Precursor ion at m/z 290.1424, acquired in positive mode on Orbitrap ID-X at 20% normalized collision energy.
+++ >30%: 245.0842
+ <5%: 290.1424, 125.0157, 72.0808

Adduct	[M+H]+
Neutral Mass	289.1346
Precursor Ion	C16H21ClN3+
Fragments	245.0842 C14H14ClN2+
Neutral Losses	C2H7N (dimethylamine or ethylamine) to 245.0842
Formula	C16H20ClN3
Rdbe	8
Class	Benzene and substituted derivatives / Benzylamines
Groups	tertiary amine; benzene ring; pyridine; aryl chloride
Name	Chloropyramine
Smiles	CN(C)CCN(Cc1ccc(Cl)cc1)c1ccccn1
